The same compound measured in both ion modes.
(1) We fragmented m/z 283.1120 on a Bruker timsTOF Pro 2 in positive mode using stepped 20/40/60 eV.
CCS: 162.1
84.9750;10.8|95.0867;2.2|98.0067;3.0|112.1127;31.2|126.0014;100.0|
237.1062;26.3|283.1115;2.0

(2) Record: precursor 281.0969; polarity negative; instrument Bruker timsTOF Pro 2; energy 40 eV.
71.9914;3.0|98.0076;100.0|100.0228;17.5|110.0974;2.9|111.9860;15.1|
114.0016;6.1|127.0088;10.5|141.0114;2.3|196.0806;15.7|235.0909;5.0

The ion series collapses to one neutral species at 282.1047 from 283.1120 as [M+H]+; 282.1042 from 281.0969 as [M-H]-.
formula: C13H18N2O3S
fragments: from the [M+H]+ precursor, 237.1062 C12H17N2OS+; 126.0014 C5H4NOS+; 112.1127 C7H14N+; 98.0067 C4H4NS+
smiles: Cc1nscc1C(=O)NC1(C(=O)O)CCCCCC1
